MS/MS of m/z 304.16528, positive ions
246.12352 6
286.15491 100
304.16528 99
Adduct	[M+H]+
Formula	C16H21N3O3
Smiles	CCC(O)c1nc2ccccc2n1CC(=O)N1CCOCC1
Instrument	Orbitrap ID-X
Collision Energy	20% (normalized)
